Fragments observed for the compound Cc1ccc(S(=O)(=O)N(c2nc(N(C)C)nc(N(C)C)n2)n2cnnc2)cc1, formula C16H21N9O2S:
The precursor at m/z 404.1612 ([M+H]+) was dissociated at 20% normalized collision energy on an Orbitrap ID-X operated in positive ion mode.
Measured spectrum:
# STRONG (>30%)
222.134, 248.137, 249.144, 404.161
# MEDIUM (5-30%)
167.104, 186.185, 205.094, 206.102, 220.118, 233.126, 234.121, 281.134, 359.152
